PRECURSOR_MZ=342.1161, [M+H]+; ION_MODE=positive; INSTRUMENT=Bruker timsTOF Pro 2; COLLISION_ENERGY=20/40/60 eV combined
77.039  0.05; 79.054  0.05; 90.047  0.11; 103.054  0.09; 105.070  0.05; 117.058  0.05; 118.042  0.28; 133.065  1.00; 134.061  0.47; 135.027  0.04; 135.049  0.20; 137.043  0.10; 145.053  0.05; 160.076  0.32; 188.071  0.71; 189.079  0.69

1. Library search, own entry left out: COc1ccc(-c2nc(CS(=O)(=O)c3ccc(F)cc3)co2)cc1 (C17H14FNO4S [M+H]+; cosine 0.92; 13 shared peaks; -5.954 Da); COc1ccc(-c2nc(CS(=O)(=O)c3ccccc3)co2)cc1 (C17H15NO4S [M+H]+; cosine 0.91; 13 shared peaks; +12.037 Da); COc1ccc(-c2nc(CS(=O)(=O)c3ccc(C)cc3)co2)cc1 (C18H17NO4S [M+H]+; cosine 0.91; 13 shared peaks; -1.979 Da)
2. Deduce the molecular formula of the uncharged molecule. C19H19NO3S
3. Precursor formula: C19H20NO3S+
4. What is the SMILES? COc1ccc(-c2nc(CS(=O)CCc3ccccc3)co2)cc1
5. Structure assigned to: 2-(4-methoxyphenyl)-4-[(2-phenylethanesulfinyl)methyl]-1,3-oxazole
